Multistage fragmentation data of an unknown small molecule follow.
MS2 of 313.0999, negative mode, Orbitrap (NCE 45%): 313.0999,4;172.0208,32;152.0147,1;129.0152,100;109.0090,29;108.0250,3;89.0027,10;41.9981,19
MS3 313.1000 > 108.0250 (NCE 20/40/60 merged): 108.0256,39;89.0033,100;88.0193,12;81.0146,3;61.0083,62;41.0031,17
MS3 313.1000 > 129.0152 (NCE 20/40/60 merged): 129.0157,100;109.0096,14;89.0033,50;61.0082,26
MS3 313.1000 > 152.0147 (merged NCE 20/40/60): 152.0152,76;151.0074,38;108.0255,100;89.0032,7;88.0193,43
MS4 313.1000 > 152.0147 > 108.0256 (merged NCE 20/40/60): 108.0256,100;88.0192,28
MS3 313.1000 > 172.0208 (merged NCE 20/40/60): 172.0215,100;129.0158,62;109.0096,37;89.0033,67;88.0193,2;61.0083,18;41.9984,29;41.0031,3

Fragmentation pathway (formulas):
C14H15F2N2O4- -(C8H12FNO4)-> C6H3FN-
C14H15F2N2O4- -(C4H12FNO3)-> C10H3FNO-
- Adduct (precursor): [M-H]-
- Which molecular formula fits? C14H16F2N2O4
- Top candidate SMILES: Fc1c(O)ccc(F)c1C(=O)NCCC(=O)N1CCOCC1
